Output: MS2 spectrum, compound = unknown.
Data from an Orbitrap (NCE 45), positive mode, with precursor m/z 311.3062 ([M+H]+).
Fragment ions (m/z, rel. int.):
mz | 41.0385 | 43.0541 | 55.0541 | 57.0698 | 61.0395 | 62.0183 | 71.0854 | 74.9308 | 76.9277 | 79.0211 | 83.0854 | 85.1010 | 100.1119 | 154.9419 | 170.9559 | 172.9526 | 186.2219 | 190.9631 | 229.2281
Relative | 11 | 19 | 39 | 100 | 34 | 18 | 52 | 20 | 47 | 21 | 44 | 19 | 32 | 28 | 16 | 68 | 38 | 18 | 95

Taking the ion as [M+H]+, the neutral mass is 311.3062 - 1.0073 = 310.2989 Da.
Formula: C19H38N2O | error +1.6 ppm | RDBE 2 | only hit within 5 ppm
Annotated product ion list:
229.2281 C13H29N2O+, loss of C6H10
186.2219 C12H28N+, loss of C7H11NO
100.1119 C6H14N+, loss of C13H25NO
85.1010 C6H13+, loss of C13H26N2O
83.0854 C6H11+, loss of C13H28N2O
71.0854 C5H11+, loss of C14H28N2O
61.0395 CH5N2O+, loss of C18H34
57.0698 C4H9+, loss of C15H30N2O; butyl cation
55.0541 C4H7+, loss of C15H32N2O
Fragmentation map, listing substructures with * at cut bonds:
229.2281 *NC(=O)NCCCCCCCCCCCC
186.2219 *NCCCCCCCCCCCC
100.1119 *NC1CCCCC1
85.1010 *CCCCCC
The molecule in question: 1-cyclohexyl-3-dodecylurea (C19H38N2O), SMILES CCCCCCCCCCCCNC(=O)NC1CCCCC1.
Chemical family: Organic acids and derivatives > Organic carbonic acids and derivatives > Ureas
